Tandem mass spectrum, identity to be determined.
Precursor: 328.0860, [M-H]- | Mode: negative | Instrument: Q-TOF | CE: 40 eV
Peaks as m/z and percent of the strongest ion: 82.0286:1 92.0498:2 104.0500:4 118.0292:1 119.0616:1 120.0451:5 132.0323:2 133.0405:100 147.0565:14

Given [M-H]-, one obtains M = 328.0860 + 1.0073 = 329.0933 Da.
Neutral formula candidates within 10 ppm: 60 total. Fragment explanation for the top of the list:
C17H16ClN3O2 +0.5 ppm, 100%
C12H17Cl2N7 +3.1 ppm, 100%
C13H9F2N9 -4.9 ppm, 100%
C18H11N5O2 +6.1 ppm, 100%
The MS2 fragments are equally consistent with C17H16ClN3O2 and with C12H17Cl2N7; C17H16ClN3O2 is the formula (+0.5 ppm, RDBE 11).
Taking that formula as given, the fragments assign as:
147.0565 C8H7N2O-, loss of C9H8ClNO
133.0405 C7H5N2O-, loss of C10H10ClNO
120.0451 C7H6NO-, loss of C10H9ClN2O
104.0500 C7H6N-, loss of C10H9ClN2O2
Formula C17H16ClN3O2 - structure Cc1cc(C)c(NC(=O)Cn2ccc(C)c(C#N)c2=O)c(Cl)c1.
